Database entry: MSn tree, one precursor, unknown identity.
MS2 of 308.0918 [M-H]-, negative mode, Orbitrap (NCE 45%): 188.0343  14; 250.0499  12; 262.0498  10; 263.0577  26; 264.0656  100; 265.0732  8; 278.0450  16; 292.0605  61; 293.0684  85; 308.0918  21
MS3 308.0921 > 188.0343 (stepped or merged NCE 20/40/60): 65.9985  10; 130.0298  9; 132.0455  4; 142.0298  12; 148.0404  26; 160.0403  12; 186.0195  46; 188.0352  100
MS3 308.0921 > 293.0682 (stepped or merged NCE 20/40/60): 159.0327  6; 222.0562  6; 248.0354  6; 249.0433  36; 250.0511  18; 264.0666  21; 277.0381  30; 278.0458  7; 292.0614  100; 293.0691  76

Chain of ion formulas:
C18H14NO4- -(C8H8O)-> C10H6NO3-
C18H14NO4- -(CH3)-> C17H11NO4-
{"formula": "C18H15NO4", "smiles": "COc1cc(OC)c2c(=O)c(C(=O)c3ccccc3)c[nH]c2c1"}
